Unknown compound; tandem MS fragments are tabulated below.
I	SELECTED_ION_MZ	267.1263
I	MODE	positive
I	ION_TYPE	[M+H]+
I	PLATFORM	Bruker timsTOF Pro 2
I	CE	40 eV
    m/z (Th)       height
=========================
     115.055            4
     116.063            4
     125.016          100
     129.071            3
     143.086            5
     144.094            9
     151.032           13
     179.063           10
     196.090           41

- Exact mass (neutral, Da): 266.1186
- Precursor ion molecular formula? C14H20ClN2O+
- Assign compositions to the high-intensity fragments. 196.090 C11H15ClN+; 179.063 C11H12Cl+; 151.032 C9H8Cl+; 144.094 C11H12+; 143.086 C11H11+; 125.016 C7H6Cl+; 116.063 C9H8+; 115.055 C9H7+
- Fragment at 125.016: C7H6Cl+
- m/z 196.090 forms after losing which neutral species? C3H5NO
- Characteristic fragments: 125.016 = chlorobenzyl
- What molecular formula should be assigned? C14H19ClN2O
- Unsaturation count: 6
- Groups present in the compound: amide; primary amine; benzene ring; pyrrolidine; aryl chloride
- Molecular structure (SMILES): CC(N)C(=O)N1CCCC1Cc1ccccc1Cl
- Annotated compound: (2S)-2-amino-1-{2-[(2-chlorophenyl)methyl]pyrrolidin-1-yl}propan-1-one
